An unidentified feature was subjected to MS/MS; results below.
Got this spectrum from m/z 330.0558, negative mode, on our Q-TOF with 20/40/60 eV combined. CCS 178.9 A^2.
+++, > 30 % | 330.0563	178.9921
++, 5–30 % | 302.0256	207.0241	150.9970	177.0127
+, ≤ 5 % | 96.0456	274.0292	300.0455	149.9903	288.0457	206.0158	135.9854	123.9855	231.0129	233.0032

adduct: [M-H]-
precursor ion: C15H12N3O4S-
formula: C15H13N3O4S
rdbe: 11
smiles: Cc1noc(C)c1C(=O)Nc1nc2cc3c(cc2s1)OCCO3
